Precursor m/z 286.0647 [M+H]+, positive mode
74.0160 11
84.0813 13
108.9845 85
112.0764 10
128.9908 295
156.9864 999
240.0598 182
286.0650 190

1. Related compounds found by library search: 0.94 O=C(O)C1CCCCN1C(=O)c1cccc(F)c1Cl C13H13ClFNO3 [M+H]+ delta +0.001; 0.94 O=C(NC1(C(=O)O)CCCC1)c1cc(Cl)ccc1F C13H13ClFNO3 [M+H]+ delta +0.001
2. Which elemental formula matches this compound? C13H13ClFNO3
3. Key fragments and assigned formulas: 240.0598 C12H12ClFNO+, 156.9864 C7H3ClFO+, 128.9908 C6H3ClF+, 108.9845 C6H2Cl+
4. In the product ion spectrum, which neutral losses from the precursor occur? CH2O2 (formic acid (or H2O + CO)) to 240.0598
5. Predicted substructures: carboxylic acid, amide, benzene ring, pyrrolidine, aryl fluoride, aryl chloride
6. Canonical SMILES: C(=O)(c1ccc(Cl)cc1F)N1CCC(C)(C(=O)O)C1
7. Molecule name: 1-(4-chloro-2-fluorobenzoyl)-3-methylpyrrolidine-3-carboxylic acid
8. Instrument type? Bruker timsTOF Pro 2
9. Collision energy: stepped 20/40/60 eV
10. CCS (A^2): 158.7
